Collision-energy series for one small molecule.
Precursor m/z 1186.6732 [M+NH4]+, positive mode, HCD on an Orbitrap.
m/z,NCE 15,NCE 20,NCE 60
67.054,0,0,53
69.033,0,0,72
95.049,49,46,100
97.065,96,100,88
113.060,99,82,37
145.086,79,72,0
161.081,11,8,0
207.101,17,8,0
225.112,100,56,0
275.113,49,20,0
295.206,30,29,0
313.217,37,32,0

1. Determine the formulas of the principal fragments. 313.217 C21H29O2+; 275.113 C12H19O7+; 113.060 C6H9O2+; 97.065 C6H9O+; 95.049 C6H7O+; 69.033 C4H5O+; 67.054 C5H7+
2. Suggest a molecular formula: C60H96O22
3. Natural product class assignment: Terpenoids / Steroids / Pregnane steroids
4. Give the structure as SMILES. CC=C(C)C(=O)OC1CC2C(CC=C3CC(OC4CC(OC)C(OC5CC(OC)C(OC6CC(OC)C(OC7CC(OC)C(OC8OC(CO)C(O)C(O)C8O)C(C)O7)C(C)O6)C(C)O5)C(C)O4)CCC32C)C2(O)CCC(C(C)=O)C12C
5. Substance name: Hoodigoside I
6. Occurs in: Hoodia gordonii
